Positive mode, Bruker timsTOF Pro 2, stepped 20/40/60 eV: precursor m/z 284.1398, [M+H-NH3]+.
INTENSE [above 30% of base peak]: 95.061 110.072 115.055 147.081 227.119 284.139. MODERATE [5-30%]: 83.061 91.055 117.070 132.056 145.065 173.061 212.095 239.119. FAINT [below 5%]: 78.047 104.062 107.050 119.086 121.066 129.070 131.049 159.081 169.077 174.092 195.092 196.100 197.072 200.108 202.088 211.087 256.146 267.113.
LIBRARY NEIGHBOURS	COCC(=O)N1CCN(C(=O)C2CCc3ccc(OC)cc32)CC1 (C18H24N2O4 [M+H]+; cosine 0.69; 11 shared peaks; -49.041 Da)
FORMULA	C16H20N4O2
FRAGMENTS	147.081 C10H11O+, 115.055 C9H7+, 110.072 C5H8N3+, 95.061 C5H7N2+, 83.061 C4H7N2+
DIAGNOSTIC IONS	91.055 = benzyl/tropylium
SMILES	COc1cccc2c1CCC2(N)C(=O)NCc1cnn(C)c1
